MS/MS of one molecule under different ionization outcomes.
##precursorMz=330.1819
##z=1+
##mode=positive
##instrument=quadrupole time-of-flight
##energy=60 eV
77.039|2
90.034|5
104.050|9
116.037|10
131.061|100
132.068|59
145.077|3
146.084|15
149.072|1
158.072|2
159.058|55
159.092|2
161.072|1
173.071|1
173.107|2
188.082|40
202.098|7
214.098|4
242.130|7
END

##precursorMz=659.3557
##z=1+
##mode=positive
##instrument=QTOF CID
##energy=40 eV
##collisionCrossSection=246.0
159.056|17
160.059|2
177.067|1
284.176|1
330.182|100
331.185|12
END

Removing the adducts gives 329.1746 from 330.1819 as [M+H]+; 329.1742 from 659.3557 as [2M+H]+.
- Which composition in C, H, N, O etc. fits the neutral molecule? C18H23N3O3
- Main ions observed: from the [2M+H]+ precursor, 330.182 C18H24N3O3+, 159.056 C9H7N2O+
- Best-matching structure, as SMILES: c12cc(C(=O)N3CCCC(C(C)(C)C(=O)O)C3)ccc1n(C)cn2
- Record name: 2-methyl-2-[1-(1-methyl-1H-1,3-benzodiazole-5-carbonyl)piperidin-3-yl]propanoic acid
